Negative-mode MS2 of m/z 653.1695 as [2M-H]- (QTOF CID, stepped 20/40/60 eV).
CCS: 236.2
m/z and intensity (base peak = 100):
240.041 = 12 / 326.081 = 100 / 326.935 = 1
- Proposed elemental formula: C15H18ClNO5
- Degree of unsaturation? 7
- Key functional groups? carboxylic acid, amide, benzene ring, morpholine, aryl chloride
- Canonical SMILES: CCCOc1ccc(Cl)cc1C(=O)N1CCOC(C(=O)O)C1
